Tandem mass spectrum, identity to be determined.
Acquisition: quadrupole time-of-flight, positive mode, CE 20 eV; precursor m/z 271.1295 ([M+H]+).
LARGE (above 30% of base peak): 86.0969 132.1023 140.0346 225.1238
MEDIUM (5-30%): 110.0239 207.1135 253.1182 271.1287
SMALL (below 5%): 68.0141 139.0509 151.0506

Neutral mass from [M+H]+: 271.1295 - 1.0073 = 270.1222 Da.
My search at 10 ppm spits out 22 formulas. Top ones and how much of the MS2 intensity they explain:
C9H19FN2O6 -1.8 ppm, 67%
C12H18N2O5 +2.4 ppm, 100%
C10H20F2N2O2S +3.2 ppm, 95%
C7H19ClN6O3 +5.6 ppm, 67%
C10H15FN6O2 -6.8 ppm, 67%
C10H20F2N2O2S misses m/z 207.1135; C12H18N2O5 gets it as C11H15N2O2+.
Most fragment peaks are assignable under C12H18N2O5, so it is kept (+2.4 ppm, RDBE 5).
Product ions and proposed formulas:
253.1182 C12H17N2O4+, loss of water (H2O)
225.1238 C11H17N2O3+, loss of formic acid (or H2O + CO) (CH2O2)
207.1135 C11H15N2O2+, loss of CH4O3
140.0346 C6H6NO3+, loss of C6H13NO2
132.1023 C6H14NO2+, loss of C6H5NO3
110.0239 C5H4NO2+, loss of C7H15NO3
86.0969 C5H12N+, loss of C7H7NO5; leucine/isoleucine immonium
Q: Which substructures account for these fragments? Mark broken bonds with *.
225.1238 *C(CC(C)C)NC(=O)c1c(CO)noc1C
207.1135 *Cc1noc(C)c1C(=O)NC(*)CC(C)C
140.0346 *C(=O)c1c(CO)noc1C
132.1023 *NC(CC(C)C)C(=O)O
Match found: C12H18N2O5 / Cc1onc(CO)c1C(=O)NC(CC(C)C)C(=O)O
